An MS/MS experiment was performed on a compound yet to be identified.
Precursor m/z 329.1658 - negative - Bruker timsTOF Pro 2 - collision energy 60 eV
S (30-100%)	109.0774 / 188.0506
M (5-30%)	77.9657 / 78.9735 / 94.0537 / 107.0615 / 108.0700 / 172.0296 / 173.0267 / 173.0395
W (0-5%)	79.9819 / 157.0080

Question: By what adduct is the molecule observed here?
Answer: [M-H]-
Question: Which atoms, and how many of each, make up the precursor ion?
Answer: C14H25N4O3S-
Question: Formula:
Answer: C14H26N4O3S
Question: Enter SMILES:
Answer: Cc1nn(C)c(C)c1S(=O)(=O)NCC(O)CN1CCCCC1
Question: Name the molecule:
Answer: N-[(2S)-2-hydroxy-3-(piperidin-1-yl)propyl]-1,3,5-trimethyl-1H-pyrazole-4-sulfonamide
